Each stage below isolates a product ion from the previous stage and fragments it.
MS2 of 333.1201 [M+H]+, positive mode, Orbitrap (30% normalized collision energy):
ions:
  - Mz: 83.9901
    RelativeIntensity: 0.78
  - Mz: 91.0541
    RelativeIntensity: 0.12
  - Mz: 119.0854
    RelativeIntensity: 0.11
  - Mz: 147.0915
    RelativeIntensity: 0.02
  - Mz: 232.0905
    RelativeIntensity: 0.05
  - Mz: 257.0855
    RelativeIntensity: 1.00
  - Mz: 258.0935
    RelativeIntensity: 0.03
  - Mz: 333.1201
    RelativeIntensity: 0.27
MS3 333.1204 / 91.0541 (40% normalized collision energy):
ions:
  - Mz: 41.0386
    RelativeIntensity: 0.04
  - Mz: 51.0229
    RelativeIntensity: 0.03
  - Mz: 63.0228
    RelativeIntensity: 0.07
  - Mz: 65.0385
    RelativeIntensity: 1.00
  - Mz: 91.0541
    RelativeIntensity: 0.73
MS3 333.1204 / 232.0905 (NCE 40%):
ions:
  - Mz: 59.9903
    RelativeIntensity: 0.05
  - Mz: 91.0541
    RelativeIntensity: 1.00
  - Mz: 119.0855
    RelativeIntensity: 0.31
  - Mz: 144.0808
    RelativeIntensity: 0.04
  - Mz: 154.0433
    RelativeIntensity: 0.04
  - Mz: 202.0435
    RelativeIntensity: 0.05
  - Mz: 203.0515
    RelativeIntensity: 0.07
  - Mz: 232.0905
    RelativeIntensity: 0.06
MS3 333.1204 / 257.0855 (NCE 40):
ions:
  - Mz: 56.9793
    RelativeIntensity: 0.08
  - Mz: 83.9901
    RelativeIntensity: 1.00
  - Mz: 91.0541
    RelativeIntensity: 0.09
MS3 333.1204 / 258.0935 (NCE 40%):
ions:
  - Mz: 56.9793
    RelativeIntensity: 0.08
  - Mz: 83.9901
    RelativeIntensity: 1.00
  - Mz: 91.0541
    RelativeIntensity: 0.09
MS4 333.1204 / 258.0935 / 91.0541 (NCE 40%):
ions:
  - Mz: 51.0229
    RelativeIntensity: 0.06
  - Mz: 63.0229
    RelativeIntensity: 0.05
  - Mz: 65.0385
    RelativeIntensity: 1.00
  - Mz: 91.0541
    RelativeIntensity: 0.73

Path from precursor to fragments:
C16H21N4S2+, minus C9H14N4S2 gives C7H7+
C16H21N4S2+, minus C3H8S gives C13H13N4S+
C16H21N4S2+, minus C3H7S gives C13H14N4S+, minus C6H7N4S gives C7H7+
Question: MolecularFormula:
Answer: C16H20N4S2
Question: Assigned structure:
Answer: C(CC)(c1ccccc1)c1nn2c(CSCCC)nnc2s1
